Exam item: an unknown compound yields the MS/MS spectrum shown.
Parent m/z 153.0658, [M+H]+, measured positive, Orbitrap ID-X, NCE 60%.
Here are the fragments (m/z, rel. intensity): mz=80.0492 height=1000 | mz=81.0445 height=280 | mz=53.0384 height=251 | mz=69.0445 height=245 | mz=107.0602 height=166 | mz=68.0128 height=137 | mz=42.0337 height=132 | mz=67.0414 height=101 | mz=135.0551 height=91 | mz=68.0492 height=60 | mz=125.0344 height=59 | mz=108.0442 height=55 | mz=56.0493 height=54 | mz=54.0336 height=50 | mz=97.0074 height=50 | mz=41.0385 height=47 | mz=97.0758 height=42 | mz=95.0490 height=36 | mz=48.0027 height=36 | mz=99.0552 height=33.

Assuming [M+H]+, what neutral mass results? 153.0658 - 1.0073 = 152.0585 Da.
Formula: C7H8N2O2 | error -0.4 ppm | RDBE 5 | only hit within 5 ppm
Fragment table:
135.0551 C7H7N2O+, loss of water (H2O)
125.0344 C5H5N2O2+, loss of ethylene (C2H4)
107.0602 C6H7N2+, loss of formic acid (or H2O + CO) (CH2O2)
81.0445 C4H5N2+, loss of C3H4O2
69.0445 C3H5N2+, loss of C4H4O2
Portions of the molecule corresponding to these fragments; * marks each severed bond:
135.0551 *C(=O)c1cnn2c1CCC2
107.0602 *c1cnn2c1CCC2
The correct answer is 5,6-Dihydro-4H-pyrrolo[1,2-b]pyrazole-3-carboxylic acid, C7H8N2O2, SMILES c1(C(=O)O)cnn2c1CCC2.
